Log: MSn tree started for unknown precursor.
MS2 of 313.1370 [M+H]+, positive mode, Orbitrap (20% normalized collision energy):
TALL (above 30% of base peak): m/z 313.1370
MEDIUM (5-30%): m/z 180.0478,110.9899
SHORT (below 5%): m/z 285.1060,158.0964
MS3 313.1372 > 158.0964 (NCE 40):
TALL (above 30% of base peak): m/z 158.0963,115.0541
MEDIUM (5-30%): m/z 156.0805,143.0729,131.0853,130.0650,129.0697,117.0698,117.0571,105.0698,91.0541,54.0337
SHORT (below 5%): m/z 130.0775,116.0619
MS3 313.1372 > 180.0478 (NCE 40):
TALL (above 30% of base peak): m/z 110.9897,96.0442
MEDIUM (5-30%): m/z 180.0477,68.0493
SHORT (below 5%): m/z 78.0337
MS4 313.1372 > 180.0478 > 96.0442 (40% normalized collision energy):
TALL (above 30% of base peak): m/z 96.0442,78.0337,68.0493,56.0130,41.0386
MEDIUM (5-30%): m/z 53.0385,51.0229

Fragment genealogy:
C18H21N2OS+ -(C7H9NOS)-> C11H12N+
C18H21N2OS+ -(C9H11N)-> C9H10NOS+ -(C4H4S)-> C5H6NO+
Question: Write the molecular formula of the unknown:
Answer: C18H20N2OS
Question: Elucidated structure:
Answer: s1ccc(C(=O)N2CCC(N3CCc4ccccc4C3)C2)c1
